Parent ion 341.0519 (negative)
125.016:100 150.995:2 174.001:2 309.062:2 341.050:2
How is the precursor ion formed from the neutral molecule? [M-H]-. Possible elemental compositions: C18H15ClN2OS (-0.5 ppm), C12H14ClF3N2O4 (-0.7 ppm), C12H20Cl2F4S (-2.1 ppm); 56 CHNOPSFCl formulas within 5 ppm. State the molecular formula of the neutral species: C18H15ClN2OS. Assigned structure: Cc1nc(-c2cccc(NC(=O)Cc3ccc(Cl)cc3)c2)cs1. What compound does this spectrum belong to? 2-(4-chlorophenyl)-N-[3-(2-methyl-1,3-thiazol-4-yl)phenyl]acetamide. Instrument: Orbitrap ID-X. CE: 30% (normalized).
